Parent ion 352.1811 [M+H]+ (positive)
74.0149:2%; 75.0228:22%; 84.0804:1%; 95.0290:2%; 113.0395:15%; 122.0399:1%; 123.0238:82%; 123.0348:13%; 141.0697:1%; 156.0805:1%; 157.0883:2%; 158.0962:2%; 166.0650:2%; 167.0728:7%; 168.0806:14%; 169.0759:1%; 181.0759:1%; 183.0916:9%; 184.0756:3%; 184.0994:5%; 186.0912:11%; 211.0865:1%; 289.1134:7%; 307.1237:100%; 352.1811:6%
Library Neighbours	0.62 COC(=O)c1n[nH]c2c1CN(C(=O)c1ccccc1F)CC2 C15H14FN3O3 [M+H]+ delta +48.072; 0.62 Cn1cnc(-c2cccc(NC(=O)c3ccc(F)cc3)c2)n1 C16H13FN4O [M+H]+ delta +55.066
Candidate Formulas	C21H22FN3O (-2.5 ppm), C16H25N5O2S (+2.6 ppm), C15H27ClF5N (-4.0 ppm); 20 CHNOPSFCl formulas within 5 ppm
Formula	C21H22FN3O
Fragments	307.1237 C19H16FN2O+; 123.0238 C7H4FO+; 75.0228 C6H3+
Smiles	CN(C)C1CCc2[nH]c3ccc(NC(=O)c4ccc(F)cc4)cc3c2C1
Instrument	Orbitrap ID-X, MSn scans merged into one pseudo-MS2
Collision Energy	NCE 20/30/40/60 merged
